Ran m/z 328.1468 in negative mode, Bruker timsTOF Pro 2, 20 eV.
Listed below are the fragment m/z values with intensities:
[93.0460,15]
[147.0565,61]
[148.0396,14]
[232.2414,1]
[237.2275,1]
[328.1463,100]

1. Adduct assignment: [M-H]-
2. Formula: C18H20FN3O2
3. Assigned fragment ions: 147.0565 C8H7N2O-, 93.0460 C5H5N2-
4. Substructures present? amide, benzene ring, pyridine, aryl fluoride
5. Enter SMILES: CC(C)(C(=O)NCCC(=O)Nc1ccncc1)c1ccc(F)cc1
